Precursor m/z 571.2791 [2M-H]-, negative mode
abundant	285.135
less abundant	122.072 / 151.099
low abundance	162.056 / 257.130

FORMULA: C15H18N4O2
RDBE: 9
GROUPS: amide, phenol, benzene ring, pyrrolidine
NAME: 2-methyl-5-[3-(5-methyl-1H-1,2,4-triazol-3-yl)pyrrolidine-1-carbonyl]phenol
SMILES: Cc1nc(C2CCN(C(=O)c3ccc(C)c(O)c3)C2)n[nH]1
INSTRUMENT: Bruker timsTOF Pro 2
COLLISION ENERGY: 60 eV
CCS: 241.0
